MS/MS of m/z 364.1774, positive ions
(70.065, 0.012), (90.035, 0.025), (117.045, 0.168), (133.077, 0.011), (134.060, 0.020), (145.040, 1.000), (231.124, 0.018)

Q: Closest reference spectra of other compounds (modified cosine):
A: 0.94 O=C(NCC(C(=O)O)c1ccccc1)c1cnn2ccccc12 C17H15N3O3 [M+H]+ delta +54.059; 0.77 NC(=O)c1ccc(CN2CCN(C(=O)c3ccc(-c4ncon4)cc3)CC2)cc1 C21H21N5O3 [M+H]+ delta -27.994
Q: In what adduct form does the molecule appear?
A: [M+H]+
Q: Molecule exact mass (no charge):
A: 363.1695
Q: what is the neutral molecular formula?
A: C20H21N5O2
Q: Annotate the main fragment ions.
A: 145.040 C8H5N2O+; 117.045 C7H5N2+
Q: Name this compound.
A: N-[(3R)-1-(1H-indazole-4-carbonyl)pyrrolidin-3-yl]-3-(pyridin-3-yl)propanamide
Q: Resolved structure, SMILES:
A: O=C(CCc1cccnc1)NC1CCN(C(=O)c2cccc3[nH]ncc23)C1
Q: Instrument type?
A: Bruker timsTOF Pro 2
Q: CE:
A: 40 eV
Q: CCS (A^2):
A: 181.0
